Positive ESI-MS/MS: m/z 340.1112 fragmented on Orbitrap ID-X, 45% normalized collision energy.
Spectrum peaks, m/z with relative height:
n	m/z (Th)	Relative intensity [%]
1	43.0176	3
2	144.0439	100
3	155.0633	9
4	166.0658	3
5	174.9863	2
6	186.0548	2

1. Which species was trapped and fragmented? [M+H]+
2. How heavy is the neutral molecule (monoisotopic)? 339.1041
3. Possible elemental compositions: C18H17N3O2S (-0.7 ppm), C7H17ClF3N7O3 (+1.7 ppm), C15H15F2N3O4 (+2.5 ppm); 37 CHNOPSFCl formulas within 5 ppm
4. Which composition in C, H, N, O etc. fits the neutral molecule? C18H17N3O2S
5. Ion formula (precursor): C18H18N3O2S+
6. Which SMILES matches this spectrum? Cc1onc(-c2ccccc2)c1C(=O)Nc1nc2c(s1)CCCC2
